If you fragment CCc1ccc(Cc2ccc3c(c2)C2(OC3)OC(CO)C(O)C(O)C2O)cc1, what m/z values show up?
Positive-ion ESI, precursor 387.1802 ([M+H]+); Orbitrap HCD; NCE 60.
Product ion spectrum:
#Ion m/z	Rel. Int.	label
45.0334	0.10	C2H5O+
61.0282	0.02	C2H5O2+
73.0281	0.04	C3H5O2+
79.0539	0.02	C6H7+
85.0280	0.03	C4H5O2+
91.0540	0.22	C7H7+
105.0696	0.10	C8H9+
117.0698	0.08	C9H9+
119.0854	1.00	C9H11+
133.0648	0.12	C9H9O+
178.0786	0.02
180.0931	0.04	C14H12+
192.0936	0.05	C15H12+
221.1326	0.04	C17H17+
